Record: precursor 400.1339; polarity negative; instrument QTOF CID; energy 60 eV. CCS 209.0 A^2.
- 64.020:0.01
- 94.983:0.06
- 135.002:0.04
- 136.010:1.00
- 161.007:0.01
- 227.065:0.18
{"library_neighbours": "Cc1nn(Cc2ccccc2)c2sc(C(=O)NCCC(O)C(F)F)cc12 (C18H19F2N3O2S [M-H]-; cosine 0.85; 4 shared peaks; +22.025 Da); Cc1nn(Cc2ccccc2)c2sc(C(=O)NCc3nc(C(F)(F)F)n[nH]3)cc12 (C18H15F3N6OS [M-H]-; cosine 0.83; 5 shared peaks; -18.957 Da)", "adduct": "[M-H]-", "neutral_mass": "401.1409", "formula": "C20H23N3O4S", "rdbe": "11", "smiles": "COCC(C)(CC(=O)O)NC(=O)c1cc2c(C)nn(Cc3ccccc3)c2s1"}
